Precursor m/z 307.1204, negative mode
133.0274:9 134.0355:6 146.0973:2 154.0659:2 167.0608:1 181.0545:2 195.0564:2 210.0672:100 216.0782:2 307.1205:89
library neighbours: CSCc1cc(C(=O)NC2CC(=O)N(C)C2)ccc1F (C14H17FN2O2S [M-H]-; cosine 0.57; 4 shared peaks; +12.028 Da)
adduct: [M-H]-
formula: C17H16N4O2
precursor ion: C17H15N4O2-
smiles: O=C(c1cccn2c(=O)[nH]nc12)N(CC1CC1)c1ccccc1
instrument: Bruker timsTOF Pro 2
collision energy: 20/40/60 eV combined
ccs: 246.2
